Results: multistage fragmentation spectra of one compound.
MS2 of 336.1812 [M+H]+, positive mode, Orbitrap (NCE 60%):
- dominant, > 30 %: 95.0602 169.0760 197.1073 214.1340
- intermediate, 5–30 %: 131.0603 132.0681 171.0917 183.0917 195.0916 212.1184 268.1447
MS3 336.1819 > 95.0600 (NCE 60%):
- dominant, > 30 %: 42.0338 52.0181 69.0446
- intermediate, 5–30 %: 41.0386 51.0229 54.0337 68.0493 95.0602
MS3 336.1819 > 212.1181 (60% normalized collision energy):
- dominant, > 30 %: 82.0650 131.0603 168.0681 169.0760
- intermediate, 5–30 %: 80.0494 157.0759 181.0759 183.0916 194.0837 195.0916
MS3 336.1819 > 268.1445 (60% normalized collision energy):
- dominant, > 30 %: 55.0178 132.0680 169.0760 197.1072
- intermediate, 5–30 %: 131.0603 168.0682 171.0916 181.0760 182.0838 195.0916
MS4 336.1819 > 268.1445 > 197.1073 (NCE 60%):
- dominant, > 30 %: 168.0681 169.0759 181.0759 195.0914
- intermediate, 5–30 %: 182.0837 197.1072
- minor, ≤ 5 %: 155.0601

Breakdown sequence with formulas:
C19H22N5O+ -(C14H15N3O)-> C5H7N2+
C19H22N5O+ -(C6H8N2O)-> C13H14N3+
C19H22N5O+ -(C3H4N2)-> C16H18N3O+ -(C3H5NO)-> C13H13N2+
Best-fit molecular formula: C19H21N5O. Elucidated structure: CC(C(=O)N1CCC(c2ccc3cccnc3n2)CC1)n1cccn1.
